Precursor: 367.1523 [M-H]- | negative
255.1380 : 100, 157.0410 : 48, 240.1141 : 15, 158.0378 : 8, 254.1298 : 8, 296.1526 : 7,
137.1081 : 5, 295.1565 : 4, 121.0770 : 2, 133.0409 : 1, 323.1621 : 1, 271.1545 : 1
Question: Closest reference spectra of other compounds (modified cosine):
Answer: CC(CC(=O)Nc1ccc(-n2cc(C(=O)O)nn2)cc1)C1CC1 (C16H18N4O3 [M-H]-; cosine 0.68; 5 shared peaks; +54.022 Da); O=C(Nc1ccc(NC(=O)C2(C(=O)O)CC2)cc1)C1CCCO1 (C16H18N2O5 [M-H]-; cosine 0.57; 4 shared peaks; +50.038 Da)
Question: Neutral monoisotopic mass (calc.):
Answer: 368.1597
Question: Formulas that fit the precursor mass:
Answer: C18H20N6O3 (-0.3 ppm), C23H25FOS (-3.9 ppm), C19H29O3PS (+5.6 ppm), C13H26FN4O5P (-7.9 ppm), C17H27ClF2O4 (+8.1 ppm); 79 CHNOPSFCl formulas within 10 ppm
Question: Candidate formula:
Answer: C18H20N6O3
Question: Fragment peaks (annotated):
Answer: 254.1298 C15H16N3O-, 240.1141 C14H14N3O-, 158.0378 C8H4N3O-, 157.0410 C9H5N2O-, 137.1081 C8H13N2-
Question: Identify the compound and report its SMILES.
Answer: OC(=O)c1cn(-c2cccc(NC(=O)c3cc(C(C)(C)C)nn3C)c2)nn1
Question: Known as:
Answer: 1-[3-(3-tert-butyl-1-methyl-1H-pyrazole-5-amido)phenyl]-1H-1,2,3-triazole-4-carboxylic acid
Question: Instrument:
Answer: Bruker timsTOF Pro 2
Question: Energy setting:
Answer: 40 eV
Question: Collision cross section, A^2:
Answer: 199.7
